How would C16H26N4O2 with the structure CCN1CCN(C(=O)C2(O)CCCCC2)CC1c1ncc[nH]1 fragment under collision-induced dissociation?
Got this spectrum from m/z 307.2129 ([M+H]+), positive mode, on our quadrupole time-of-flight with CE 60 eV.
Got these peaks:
[81.0701 [100][C6H9+] 84.0809 [83][C5H10N+] 113.1076 [66][C6H13N2+] 79.0546 [35][C6H7+] 84.0685 [33][C4H8N2+] 111.0919 [32][C6H11N2+] 99.0805 [29][C6H11O+] 83.0606 [19][C4H7N2+] 112.0991 [19][C6H12N2+] 109.0653 [18][C7H9O+] 97.0761 [15][C5H9N2+] 69.0452 [8][C3H5N2+]]
